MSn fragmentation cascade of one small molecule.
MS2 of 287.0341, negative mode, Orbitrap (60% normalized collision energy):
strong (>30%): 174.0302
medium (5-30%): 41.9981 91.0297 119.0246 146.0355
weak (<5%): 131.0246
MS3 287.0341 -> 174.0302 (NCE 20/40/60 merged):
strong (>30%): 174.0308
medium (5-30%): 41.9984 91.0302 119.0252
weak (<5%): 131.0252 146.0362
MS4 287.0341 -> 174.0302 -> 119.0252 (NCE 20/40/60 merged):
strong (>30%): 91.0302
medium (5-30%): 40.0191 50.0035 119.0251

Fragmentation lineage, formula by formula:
C13H8ClN4O2- -(C5H4ClN)-> C8H4N3O2- -(C2HNO)-> C6H3N2O-
ADDUCT	[M-H]-
FORMULA	C13H9ClN4O2
SMILES	n1ccc(C(=O)Nc2ccc3[nH]c(=O)[nH]c3c2)c(Cl)c1
